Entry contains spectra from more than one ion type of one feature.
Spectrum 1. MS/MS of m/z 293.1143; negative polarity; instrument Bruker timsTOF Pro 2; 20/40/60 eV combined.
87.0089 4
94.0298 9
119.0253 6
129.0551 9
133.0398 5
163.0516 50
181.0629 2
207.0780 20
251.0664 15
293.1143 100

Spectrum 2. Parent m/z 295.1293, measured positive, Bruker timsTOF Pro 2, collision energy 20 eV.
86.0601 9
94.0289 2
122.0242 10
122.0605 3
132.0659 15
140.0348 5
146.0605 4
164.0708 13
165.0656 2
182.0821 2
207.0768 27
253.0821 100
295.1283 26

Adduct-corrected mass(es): 294.1216 from 293.1143 as [M-H]-, 294.1220 from 295.1293 as [M+H]+.
formula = C14H18N2O5
fragments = from the [M+H]+ precursor, 253.0821 C11H13N2O5+; 207.0768 C10H11N2O3+; 164.0708 C9H10NO2+; 132.0659 C5H10NO3+; 122.0242 C6H4NO2+
smiles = CC(C)Oc1cccnc1C(=O)N1CCOC(C(=O)O)C1
